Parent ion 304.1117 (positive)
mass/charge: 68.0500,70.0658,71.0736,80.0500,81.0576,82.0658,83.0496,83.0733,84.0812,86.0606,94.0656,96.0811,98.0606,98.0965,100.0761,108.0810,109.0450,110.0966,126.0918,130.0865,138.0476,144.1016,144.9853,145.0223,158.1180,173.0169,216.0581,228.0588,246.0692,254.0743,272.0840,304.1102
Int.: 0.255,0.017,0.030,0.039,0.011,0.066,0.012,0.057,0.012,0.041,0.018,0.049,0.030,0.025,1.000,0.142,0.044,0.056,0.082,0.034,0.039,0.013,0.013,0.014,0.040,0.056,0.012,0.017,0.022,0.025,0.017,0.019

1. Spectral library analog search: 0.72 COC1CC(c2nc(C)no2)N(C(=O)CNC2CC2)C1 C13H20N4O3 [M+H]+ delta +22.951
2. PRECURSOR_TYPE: [M+H]+
3. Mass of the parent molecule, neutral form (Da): 303.1037
4. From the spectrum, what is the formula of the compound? C14H19ClFNO3
5. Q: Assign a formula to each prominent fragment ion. 108.0810 C7H10N+, 100.0761 C5H10NO+, 68.0500 C4H6N+
6. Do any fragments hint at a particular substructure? 109.0450 = fluorobenzyl
7. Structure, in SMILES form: c1(F)ccc(OCCN2CC(OC)CC2CO)c(Cl)c1
8. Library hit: [(2S,4R)-1-[2-(2-chloro-4-fluorophenoxy)ethyl]-4-methoxypyrrolidin-2-yl]methanol
9. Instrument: Bruker timsTOF Pro 2
10. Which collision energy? 40 eV
11. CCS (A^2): 165.2
